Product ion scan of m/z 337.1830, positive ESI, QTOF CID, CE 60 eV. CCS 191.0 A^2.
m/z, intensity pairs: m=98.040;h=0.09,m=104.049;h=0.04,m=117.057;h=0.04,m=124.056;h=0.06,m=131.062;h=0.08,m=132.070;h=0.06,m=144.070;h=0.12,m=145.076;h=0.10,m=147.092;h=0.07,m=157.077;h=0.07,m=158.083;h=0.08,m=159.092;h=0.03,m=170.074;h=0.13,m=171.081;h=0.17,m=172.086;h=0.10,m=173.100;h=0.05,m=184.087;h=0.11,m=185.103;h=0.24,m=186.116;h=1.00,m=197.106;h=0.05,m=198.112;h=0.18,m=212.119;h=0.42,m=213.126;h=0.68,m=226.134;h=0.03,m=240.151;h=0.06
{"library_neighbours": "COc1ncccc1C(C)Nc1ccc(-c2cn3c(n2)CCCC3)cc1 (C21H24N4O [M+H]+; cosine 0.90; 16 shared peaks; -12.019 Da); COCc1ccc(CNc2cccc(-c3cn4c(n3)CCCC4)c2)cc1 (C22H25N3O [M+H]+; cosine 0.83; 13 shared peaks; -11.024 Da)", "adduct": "[M+H]+", "formula": "C20H21FN4", "fragments": "213.126 C13H15N3+, 212.119 C13H14N3+, 186.116 C12H14N2+", "smiles": "CC(Nc1ccc(-c2cn3c(n2)CCCC3)cc1)c1ccncc1F"}
